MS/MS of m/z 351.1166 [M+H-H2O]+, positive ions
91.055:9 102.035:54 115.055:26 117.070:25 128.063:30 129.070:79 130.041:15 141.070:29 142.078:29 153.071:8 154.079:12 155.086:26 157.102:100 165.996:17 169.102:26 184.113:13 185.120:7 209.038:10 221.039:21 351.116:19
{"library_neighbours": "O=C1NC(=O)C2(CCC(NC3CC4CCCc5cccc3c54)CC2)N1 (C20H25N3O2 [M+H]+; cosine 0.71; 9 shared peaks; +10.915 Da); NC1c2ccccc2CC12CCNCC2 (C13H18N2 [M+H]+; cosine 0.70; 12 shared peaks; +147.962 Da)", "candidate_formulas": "C13H20N8OS2 (-0.7 ppm), C13H26ClN4O2PS (-1.0 ppm), C20H20N2O3S (+1.2 ppm); 113 CHNOPSFCl formulas within 10 ppm", "formula": "C20H20N2O3S", "fragments": "157.102 C12H13+, 129.070 C10H9+, 102.035 C7H4N+", "smiles": "C1COC2(CCN(S(=O)(=O)c3cccc(C#N)c3)CC2)c2ccccc21", "name": "3-({3,4-dihydrospiro[2-benzopyran-1,4'-piperidin]-1'-yl}sulfonyl)benzonitrile", "instrument": "Bruker timsTOF Pro 2", "collision_energy": "stepped 20/40/60 eV", "ccs": "176.2"}
